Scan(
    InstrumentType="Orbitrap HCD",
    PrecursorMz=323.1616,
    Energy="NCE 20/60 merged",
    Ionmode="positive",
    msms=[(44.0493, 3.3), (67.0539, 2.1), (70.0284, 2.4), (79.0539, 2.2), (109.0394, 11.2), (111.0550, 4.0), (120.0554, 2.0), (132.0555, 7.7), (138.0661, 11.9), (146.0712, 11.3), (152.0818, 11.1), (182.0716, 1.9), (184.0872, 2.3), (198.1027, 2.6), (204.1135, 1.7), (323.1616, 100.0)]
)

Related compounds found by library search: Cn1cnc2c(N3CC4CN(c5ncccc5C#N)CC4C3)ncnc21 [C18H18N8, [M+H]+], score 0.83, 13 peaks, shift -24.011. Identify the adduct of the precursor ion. [M+H]+. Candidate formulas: C17H18N6O (+0.4 ppm), C14H19FN6O2 (-3.2 ppm), C16H22F4O2 (-3.9 ppm); 20 CHNOPSFCl formulas within 5 ppm. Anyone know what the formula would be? C17H18N6O. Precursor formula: C17H19N6O+. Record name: 6-[5-(4-methoxypyrimidin-2-yl)-octahydropyrrolo[3,4-c]pyrrol-2-yl]pyridine-3-carbonitrile. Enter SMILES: COc1ccnc(N2CC3CN(c4ccc(C#N)cn4)CC3C2)n1.
